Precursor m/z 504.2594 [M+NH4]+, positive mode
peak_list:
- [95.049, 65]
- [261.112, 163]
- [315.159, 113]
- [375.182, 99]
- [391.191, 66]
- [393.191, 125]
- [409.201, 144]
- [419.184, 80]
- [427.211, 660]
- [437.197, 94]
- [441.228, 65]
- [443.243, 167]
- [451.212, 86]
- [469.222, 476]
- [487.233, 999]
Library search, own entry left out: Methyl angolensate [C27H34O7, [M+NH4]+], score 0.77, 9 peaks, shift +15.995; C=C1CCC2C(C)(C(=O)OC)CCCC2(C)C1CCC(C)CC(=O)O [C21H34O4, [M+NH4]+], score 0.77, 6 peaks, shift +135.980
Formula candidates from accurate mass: C27H34O8 (+0.4 ppm), C23H38F4O2S2 (+1.3 ppm), C12H33ClF2N10O6 (+3.0 ppm); 114 CHNOPSFCl formulas within 5 ppm
Formula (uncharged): C27H34O8
Identify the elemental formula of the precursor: C27H38NO8+
What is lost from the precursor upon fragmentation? H3N (ammonia from the adduct) to 487.233
How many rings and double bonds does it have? 11
Which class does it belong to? Triterpenoids
NP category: Terpenoids; Triterpenoids
Structure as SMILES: C=C1C2CCC3(C)C(c4ccoc4)OC(=O)CC13OC1CC(=O)C(C)(C)C(C(O)C(=O)OC)C12C
Compound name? Methyl 6-hydroxyangolensate
Genus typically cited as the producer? Khaya
MS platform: Orbitrap ID-X
Collision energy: 15% (normalized)
